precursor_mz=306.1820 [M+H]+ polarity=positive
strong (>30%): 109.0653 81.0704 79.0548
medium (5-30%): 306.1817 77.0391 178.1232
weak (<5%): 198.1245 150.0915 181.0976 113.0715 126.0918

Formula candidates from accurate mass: C16H23N3O3 (+2.6 ppm), C10H24N7O2P (+5.9 ppm), C16H23F4N (-6.4 ppm), C11H23F4N3O2 (+6.8 ppm), C16H26ClF2N (+8.3 ppm); 15 CHNOPSFCl formulas within 10 ppm. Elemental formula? C16H23N3O3. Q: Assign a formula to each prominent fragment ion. 109.0653 C7H9O+, 81.0704 C6H9+, 79.0548 C6H7+. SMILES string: CCn1cc(OC2COCC2NC(=O)C(C)=C2CCC2)cn1. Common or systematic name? 2-cyclobutylidene-N-[(3S,4S)-4-[(1-ethyl-1H-pyrazol-4-yl)oxy]oxolan-3-yl]propanamide. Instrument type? Bruker timsTOF Pro 2. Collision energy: 20/40/60 eV combined. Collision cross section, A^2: 172.7.
